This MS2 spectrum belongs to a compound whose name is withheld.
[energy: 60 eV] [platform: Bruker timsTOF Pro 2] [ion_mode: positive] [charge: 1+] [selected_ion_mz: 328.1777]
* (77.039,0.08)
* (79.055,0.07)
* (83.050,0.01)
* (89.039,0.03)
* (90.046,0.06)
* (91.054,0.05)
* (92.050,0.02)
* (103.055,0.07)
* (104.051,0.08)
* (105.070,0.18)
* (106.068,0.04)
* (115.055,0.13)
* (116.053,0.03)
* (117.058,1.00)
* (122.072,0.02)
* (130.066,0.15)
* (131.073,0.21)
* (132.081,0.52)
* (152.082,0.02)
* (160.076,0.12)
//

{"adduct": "[M+H]+", "formula": "C17H21N5O2", "smiles": "C1(c2ncn[nH]2)OCCC1CNC(=O)c1ccc(C2CC2)nc1C"}
